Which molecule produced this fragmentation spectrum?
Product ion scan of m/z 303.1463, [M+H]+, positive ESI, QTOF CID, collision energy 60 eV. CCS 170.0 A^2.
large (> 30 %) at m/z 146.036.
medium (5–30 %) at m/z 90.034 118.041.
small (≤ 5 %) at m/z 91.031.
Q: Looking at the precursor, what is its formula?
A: C15H19N4O3+
Q: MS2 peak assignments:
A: 146.036 C7H4N3O+; 118.041 C6H4N3+; 90.034 C6H4N+
Q: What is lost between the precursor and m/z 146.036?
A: C8H15NO2
Q: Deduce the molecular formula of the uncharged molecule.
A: C15H18N4O3
Q: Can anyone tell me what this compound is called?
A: N-[(1R,3R)-3-hydroxy-7-oxaspiro[3.5]nonan-1-yl]pyrazolo[1,5-b]pyridazine-3-carboxamide
Q: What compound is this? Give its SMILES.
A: O=C(NC1CC(O)C12CCOCC2)c1cnn2ncccc12
